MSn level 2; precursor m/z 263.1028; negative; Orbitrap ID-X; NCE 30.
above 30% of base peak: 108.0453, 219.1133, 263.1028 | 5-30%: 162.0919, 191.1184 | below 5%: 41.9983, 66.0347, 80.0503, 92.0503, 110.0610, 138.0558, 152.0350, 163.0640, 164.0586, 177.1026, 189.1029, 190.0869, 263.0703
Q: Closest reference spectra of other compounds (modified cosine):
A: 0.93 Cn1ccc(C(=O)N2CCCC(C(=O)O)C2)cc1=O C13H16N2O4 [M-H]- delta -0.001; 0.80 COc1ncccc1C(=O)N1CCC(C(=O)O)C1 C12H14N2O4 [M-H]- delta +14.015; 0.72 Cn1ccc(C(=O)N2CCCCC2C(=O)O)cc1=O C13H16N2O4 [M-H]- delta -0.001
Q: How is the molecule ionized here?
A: [M-H]-
Q: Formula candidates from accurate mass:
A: C14H17FN2S (+1.6 ppm), C13H19ClF2O (+3.1 ppm), C13H16N2O4 (-3.5 ppm); 8 CHNOPSFCl formulas within 5 ppm
Q: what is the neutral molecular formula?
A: C13H16N2O4
Q: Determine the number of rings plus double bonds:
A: 7
Q: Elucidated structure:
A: O=C(O)C1CCN(C(=O)c2ccn(C)c(=O)c2)CC1
